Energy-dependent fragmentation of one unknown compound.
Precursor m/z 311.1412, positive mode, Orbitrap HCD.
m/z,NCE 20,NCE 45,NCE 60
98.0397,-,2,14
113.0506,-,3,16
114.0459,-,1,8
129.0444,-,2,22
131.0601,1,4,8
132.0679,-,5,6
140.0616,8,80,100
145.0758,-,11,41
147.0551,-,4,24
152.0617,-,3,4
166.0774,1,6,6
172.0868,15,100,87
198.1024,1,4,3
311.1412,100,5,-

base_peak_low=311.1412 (C16H16FN6+); base_peak_high=140.0616 (C6H7FN3+)
Q: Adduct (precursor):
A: [M+H]+
Q: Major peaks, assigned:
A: 172.0868 C10H10N3+, 140.0616 C6H7FN3+, 129.0444 C8H5N2+
Q: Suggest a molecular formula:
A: C16H15FN6
Q: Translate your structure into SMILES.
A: Fc1cnc(N2CCN(c3cnc4ccccc4n3)CC2)nc1
